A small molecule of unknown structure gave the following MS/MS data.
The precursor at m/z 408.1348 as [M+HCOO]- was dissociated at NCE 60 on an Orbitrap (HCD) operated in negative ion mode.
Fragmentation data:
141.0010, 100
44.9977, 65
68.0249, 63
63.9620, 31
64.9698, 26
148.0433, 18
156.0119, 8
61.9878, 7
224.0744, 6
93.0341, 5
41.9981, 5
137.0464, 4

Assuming [M+HCOO]-, what neutral mass results? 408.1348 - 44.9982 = 363.1366 Da.
Of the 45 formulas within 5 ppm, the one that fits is C16H21N5O3S (+0.2 ppm, RDBE 9).
Reading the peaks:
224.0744 C11H14NO2S-, loss of C6H8N4O3
156.0119 C6H6NO2S-, loss of C11H16N4O3
148.0433 C5H10NO2S-, loss of C12H12N4O3
141.0010 C6H5O2S-, loss of C11H17N5O3
68.0249 C2H2N3-, loss of C15H20N2O5S
64.9698 HO2S-, loss of C17H21N5O3
63.9620 O2S-, loss of C17H22N5O3
For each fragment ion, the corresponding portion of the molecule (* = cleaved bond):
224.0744 *c1ccccc1S(=O)(=O)N1CCCCC1
148.0433 *S(=O)(=O)N1CCCCC1
141.0010 *c1ccccc1S(*)(=O)=O
68.0249 *n1cncn1
With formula C16H21N5O3S, the structure that explains the spectrum is C1CCCN(S(=O)(=O)c2ccccc2C(=O)NCCn2cncn2)C1.
